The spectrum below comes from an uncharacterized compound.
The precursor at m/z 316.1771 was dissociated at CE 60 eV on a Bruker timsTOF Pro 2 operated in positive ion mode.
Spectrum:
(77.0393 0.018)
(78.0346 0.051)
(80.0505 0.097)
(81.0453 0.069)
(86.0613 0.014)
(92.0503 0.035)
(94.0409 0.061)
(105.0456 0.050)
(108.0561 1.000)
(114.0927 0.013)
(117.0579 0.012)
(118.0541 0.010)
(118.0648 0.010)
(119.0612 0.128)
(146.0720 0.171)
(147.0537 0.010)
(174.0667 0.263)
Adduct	[M+H]+
Precursor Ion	C16H22N5O2+
Formula	C16H21N5O2
Rdbe	9
Groups	amide; tertiary amine; morpholine; pyrrolidine; pyrazole; pyrimidine
Smiles	c1cnn2c(C)c(C(=O)N3CC4OCCN(C)C4C3)c(C)nc12
